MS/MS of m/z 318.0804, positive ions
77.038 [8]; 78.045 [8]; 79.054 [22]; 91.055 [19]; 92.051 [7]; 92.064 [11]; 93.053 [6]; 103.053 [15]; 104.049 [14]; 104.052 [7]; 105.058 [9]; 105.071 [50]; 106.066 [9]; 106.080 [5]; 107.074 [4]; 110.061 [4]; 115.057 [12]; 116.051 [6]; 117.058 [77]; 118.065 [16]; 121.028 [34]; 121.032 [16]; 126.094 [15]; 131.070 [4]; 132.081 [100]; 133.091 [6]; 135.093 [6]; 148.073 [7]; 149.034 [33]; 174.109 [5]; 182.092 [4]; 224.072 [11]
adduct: [M+H]+
candidate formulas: C16H15NO4S (+3.0 ppm), C8H11F4N5O4 (-5.0 ppm), C11H22Cl2NO3P (+5.3 ppm), C9H7F4N9 (-9.2 ppm); 56 CHNOPSFCl formulas within 10 ppm
formula: C16H15NO4S
fragments: 132.081 C9H10N+; 121.028 C7H5O2+; 104.049 C7H6N+; 91.055 C7H7+; 79.054 C6H7+
smiles: C(=C)CN(c1ccccc1)S(=O)(=O)c1cccc(C(=O)O)c1
instrument: Bruker timsTOF Pro 2
collision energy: 40 eV
ccs: 174.2
